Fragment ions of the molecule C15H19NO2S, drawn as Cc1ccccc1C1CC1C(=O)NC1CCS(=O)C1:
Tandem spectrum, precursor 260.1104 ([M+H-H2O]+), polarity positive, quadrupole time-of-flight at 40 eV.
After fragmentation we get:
mzs: [91.054, 102.037, 105.070, 115.054, 116.062, 129.070, 131.086, 141.070, 144.058, 159.082]
intensities: [29, 9, 5, 24, 27, 10, 58, 92, 100, 11]
assignment: ["C7H7+", "C4H8NS+", "C8H9+", "C9H7+", "C9H8+", "C10H9+", "C10H11+", "C11H9+", "C10H8O+", "C11H11O+"]
